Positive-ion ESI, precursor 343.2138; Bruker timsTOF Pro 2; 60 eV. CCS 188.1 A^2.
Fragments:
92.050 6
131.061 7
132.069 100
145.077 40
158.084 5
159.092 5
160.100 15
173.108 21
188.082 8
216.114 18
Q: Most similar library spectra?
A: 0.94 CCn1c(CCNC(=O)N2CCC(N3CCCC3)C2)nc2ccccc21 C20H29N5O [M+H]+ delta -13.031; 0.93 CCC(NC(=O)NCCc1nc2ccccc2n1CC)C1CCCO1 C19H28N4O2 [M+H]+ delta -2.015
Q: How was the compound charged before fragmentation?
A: [M+H]+
Q: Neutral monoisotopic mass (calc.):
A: 342.2056
Q: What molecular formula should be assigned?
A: C19H26N4O2
Q: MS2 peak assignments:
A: 216.114 C12H14N3O+; 173.108 C11H13N2+; 160.100 C10H12N2+; 145.077 C9H9N2+; 132.069 C8H8N2+
Q: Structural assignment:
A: CCn1c(CCNC(=O)N2CCC3(CCO3)CC2)nc2ccccc21
